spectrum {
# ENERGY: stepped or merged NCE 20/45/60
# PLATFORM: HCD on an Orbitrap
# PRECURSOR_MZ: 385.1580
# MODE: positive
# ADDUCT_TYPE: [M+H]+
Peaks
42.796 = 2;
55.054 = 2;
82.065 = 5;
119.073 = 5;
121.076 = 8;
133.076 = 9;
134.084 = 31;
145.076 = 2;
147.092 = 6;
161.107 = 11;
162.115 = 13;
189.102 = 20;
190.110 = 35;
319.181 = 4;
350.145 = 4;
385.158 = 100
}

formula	C21H24N2O3S
precursor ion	C21H25N2O3S+
fragments	190.110 C11H14N2O+; 189.102 C11H13N2O+; 134.084 C8H10N2+
smiles	O=C1CCCCN1c1cccc(NS(=O)(=O)c2ccc3c(c2)CCCC3)c1
